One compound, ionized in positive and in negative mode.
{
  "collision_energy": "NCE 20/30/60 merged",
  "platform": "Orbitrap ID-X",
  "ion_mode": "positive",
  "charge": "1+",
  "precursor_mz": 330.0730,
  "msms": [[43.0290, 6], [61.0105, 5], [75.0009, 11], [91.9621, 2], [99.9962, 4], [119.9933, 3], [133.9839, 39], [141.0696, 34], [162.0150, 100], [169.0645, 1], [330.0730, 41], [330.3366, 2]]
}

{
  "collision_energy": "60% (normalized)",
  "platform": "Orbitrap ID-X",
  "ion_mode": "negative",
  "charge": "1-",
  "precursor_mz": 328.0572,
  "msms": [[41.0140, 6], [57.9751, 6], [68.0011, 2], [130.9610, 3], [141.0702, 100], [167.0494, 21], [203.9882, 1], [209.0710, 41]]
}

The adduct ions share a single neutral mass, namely 329.0657 from 330.0730 as [M+H]+; 329.0645 from 328.0572 as [M-H]-.
FORMULA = C16H15N3OS2
FRAGMENTS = from the [M-H]- precursor, 167.0494 C12H7O-, 141.0702 C11H9-
SMILES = CCSc1nnc(NC(=O)Cc2cccc3ccccc23)s1
